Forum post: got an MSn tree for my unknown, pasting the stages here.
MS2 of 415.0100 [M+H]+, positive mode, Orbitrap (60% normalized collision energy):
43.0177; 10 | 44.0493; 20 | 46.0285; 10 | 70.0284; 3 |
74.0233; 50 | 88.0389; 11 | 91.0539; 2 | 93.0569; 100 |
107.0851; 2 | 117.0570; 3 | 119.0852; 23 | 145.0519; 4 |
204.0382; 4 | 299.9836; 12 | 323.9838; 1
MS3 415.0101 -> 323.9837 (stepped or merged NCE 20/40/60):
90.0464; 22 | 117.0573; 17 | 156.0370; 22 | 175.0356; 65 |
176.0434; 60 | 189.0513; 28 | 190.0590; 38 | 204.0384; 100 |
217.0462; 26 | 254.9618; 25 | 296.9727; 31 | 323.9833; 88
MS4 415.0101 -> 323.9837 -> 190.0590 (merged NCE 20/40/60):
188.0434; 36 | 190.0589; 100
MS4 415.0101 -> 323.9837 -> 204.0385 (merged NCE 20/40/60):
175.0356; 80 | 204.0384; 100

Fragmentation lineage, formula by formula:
C16H14BrF2N2O4+ -(C2H5NO3)-> C14H9BrF2NO+ -(C2H3BrN)-> C12H6F2O+
What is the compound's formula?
C16H13BrF2N2O4
What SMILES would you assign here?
NC(CC(=O)Nc1ccc(Oc2cc(F)c(F)cc2Br)cc1)C(=O)O
